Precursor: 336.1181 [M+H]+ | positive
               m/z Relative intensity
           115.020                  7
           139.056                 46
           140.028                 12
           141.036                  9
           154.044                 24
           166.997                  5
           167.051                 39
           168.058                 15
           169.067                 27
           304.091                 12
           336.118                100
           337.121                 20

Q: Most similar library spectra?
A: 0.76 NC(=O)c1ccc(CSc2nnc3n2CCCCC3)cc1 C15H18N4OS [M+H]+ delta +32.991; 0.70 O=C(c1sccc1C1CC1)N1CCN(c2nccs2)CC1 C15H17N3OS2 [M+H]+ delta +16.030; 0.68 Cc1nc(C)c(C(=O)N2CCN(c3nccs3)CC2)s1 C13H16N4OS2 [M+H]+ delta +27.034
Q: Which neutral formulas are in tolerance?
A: C11H21F3NO5P (-0.4 ppm), C16H18FN3O2S (+1.3 ppm), C9H23Cl2N5O4 (-5.6 ppm), C14H17F4N3S (+8.6 ppm); 68 CHNOPSFCl formulas within 10 ppm
Q: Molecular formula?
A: C16H18FN3O2S
Q: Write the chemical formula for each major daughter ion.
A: 304.091 C15H15FN3OS+; 168.058 C7H10N3S+; 167.051 C9H8FO2+; 154.044 C6H8N3S+; 139.056 C8H8FO+
Q: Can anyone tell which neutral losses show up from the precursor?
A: CH4O (methanol) to 304.091
Q: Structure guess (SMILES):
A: COC(=O)c1ccc(CSc2nnc3n2CCCCC3)cc1F
Q: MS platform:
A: Bruker timsTOF Pro 2
Q: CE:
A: stepped 20/40/60 eV
Q: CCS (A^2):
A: 173.9
